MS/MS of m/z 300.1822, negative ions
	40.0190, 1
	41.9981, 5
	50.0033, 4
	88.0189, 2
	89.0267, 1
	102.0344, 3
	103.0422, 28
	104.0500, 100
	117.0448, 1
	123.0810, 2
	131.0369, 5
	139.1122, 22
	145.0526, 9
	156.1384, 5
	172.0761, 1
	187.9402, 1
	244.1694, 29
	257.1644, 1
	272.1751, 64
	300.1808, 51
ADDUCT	[M-H]-
NEUTRAL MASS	301.1903
FORMULA	C16H23N5O
PRECURSOR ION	C16H22N5O-
GROUPS	amide; benzene ring
SMILES	CC(CC(=O)Nc1ccccc1-c1nn[nH]n1)CC(C)(C)C
INSTRUMENT	Orbitrap ID-X, MSn scans merged into one pseudo-MS2
COLLISION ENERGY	merged NCE 20/30/40/60
